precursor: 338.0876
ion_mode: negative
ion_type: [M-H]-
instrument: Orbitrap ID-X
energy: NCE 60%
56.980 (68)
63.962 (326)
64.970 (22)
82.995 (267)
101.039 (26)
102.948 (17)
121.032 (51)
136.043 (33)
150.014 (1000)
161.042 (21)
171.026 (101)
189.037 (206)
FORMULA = C16H21NO3S2
SMILES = c1cc(CNS(=O)(=O)CC(C)C)sc1C(O)c1ccccc1
